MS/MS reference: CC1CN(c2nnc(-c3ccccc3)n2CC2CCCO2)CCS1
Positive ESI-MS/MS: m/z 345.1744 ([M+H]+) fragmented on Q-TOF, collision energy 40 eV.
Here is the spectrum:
65.0386:4[C5H5+] 67.0543:32[C5H7+] 85.0649:79[C5H9O+] 101.0418:6[C5H9S+] 104.0498:3 119.0608:4 145.0682:8 160.0751:5 173.0829:62[C9H9N4+] 187.0988:16[C10H11N4+] 201.1143:100[C11H13N4+] 213.1133:6[C12H13N4+] 219.0703:44[C10H11N4S+] 231.0694:5[C11H11N4S+] 233.0841:5[C11H13N4S+] 257.1400:7[C14H17N4O+] 259.1008:7[C13H15N4S+] 261.1170:82[C13H17N4S+] 263.1128:5 345.1751:36[C18H25N4OS+]
